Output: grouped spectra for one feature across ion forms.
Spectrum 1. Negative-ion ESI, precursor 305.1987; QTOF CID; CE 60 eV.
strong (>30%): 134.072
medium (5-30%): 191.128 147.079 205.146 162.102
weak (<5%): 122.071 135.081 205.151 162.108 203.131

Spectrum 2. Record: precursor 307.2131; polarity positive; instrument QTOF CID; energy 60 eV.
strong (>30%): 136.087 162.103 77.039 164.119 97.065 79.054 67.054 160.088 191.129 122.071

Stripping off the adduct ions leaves 306.2060 from 305.1987 as [M-H]-, 306.2058 from 307.2131 as [M+H]+.
Formula	C16H26N4O2
Smiles	C1CCN(CC2(O)CCOCC2)CC1c1n[nH]c(C2CC2)n1
